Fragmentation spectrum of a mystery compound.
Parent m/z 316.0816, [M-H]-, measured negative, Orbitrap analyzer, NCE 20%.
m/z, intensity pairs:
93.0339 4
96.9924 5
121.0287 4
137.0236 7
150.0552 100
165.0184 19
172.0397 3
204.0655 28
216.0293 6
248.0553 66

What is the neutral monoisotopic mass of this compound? 317.0899. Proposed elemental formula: C16H15NO6. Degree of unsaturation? 10. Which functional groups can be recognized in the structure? carboxylic acid; ester; amide; methoxy; benzene ring. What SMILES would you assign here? COC(=O)c1ccccc1NC(=O)C1C2C=CC(O2)C1C(=O)O.
